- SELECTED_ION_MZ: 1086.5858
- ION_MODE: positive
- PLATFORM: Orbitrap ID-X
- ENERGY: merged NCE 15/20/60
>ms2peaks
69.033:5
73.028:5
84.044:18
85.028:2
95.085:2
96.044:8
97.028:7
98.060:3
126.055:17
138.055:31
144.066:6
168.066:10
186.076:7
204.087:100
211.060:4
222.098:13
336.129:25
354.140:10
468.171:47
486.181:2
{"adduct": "[M+H]+", "neutral_mass": "1085.5771", "fragments": "468.171 C18H30NO13+, 204.087 C8H14NO5+, 97.028 C5H5O2+, 96.044 C5H6NO+, 84.044 C4H6NO+", "diagnostic_ions": "204.087 = HexNAc oxonium", "formula": "C54H87NO21", "rdbe": "12", "smiles": "CC(=O)NC1C(OC2CCC3(C)C(CCC4(C)C3CC=C3C5CC(C)(C)CCC5(C(=O)OC5OC(CO)C(O)C(O)C5O)CCC34C)C2(C)C)OC(COC2OCC(O)C(O)C2OC2OCC(O)C(O)C2O)C(O)C1O"}
